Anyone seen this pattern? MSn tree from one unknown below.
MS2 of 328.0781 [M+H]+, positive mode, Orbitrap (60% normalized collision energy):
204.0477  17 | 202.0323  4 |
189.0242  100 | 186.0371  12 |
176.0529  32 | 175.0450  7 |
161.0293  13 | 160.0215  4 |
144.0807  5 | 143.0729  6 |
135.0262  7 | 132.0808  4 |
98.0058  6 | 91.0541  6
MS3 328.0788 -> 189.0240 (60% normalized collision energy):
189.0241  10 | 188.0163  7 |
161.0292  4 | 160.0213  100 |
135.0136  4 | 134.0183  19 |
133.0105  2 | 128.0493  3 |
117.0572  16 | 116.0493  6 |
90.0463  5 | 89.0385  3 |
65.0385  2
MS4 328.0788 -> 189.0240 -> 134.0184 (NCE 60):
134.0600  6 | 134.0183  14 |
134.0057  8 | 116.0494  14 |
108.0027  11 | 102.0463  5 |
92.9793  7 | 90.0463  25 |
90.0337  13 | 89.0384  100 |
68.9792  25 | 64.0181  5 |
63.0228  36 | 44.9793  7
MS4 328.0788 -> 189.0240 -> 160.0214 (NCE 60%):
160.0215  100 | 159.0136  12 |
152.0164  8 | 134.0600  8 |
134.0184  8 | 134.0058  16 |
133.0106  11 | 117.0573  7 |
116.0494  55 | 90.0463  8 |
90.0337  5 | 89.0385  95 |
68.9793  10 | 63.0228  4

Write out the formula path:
C13H18N3O3S2+ -(C3H11N2O2S)-> C10H7NOS+ -(C2HNO)-> C8H6S+
C13H18N3O3S2+ -(C3H11N2O2S)-> C10H7NOS+ -(CHO)-> C9H6NS+
1. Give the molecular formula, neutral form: C13H17N3O3S2
2. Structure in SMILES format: Cc1ccc(C)n1-c1sccc1C(=O)NCCS(N)(=O)=O
